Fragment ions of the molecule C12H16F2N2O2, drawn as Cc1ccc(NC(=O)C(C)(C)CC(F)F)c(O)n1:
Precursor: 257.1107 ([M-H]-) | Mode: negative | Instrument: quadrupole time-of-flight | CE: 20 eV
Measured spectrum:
strong (>30%): 237.105 217.099 257.111
medium (5-30%): 133.041 202.075
weak (<5%): 149.035 123.056 147.056
